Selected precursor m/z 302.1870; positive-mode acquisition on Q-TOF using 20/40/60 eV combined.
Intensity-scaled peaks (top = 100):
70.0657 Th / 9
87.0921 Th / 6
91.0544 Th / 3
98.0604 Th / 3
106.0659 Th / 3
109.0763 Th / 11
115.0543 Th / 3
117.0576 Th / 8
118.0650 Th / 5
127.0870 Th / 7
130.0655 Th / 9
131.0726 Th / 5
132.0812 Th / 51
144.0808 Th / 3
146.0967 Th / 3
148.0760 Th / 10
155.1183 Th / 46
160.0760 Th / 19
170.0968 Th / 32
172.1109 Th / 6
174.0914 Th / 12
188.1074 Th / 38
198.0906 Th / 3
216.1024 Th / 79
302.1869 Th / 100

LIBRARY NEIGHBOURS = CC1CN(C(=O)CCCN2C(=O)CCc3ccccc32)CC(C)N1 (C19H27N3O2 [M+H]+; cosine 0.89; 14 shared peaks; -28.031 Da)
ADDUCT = [M+H]+
FORMULA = C17H23N3O2
FRAGMENTS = 216.1024 C13H14NO2+; 188.1074 C12H14NO+; 174.0914 C11H12NO+; 170.0968 C12H12N+; 160.0760 C10H10NO+; 155.1183 C8H15N2O+; 132.0812 C9H10N+; 109.0763 C6H9N2+
SMILES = c1cccc2c1CCC(=O)N2CCCC(=O)N1CCC(N)C1
